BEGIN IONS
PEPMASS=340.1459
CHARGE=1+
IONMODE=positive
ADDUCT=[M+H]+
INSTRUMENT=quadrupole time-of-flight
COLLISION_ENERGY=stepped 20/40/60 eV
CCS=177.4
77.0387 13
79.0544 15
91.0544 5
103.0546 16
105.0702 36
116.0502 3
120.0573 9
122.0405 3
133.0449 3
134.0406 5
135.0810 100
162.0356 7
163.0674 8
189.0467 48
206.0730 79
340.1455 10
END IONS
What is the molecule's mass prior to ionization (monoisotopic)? 339.1383
Peak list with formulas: 206.0730 C10H9FN3O+, 189.0467 C10H6FN2O+, 105.0702 C8H9+, 103.0546 C8H7+, 79.0544 C6H7+
Identify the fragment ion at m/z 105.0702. C8H9+
Which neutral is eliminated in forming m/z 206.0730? C9H10O
Fingerprint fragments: 91.0544 = benzyl/tropylium, 77.0387 = phenyl
State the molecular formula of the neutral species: C19H18FN3O2
Sum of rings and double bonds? 12
Structure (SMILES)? [nH]1cc(C(=O)NC(C)c2cccc(OC)c2)c(-c2ccccc2F)n1
